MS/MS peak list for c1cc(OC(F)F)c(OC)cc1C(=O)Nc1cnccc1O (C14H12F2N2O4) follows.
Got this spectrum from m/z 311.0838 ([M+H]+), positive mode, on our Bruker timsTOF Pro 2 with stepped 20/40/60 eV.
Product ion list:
201.037 100 C9H7F2O3+
151.039 56 C8H7O3+
293.074 23 C14H11F2N2O3+
123.044 12 C7H7O2+
311.084 11 C14H13F2N2O4+
108.021 5
184.064 5 C11H8N2O+
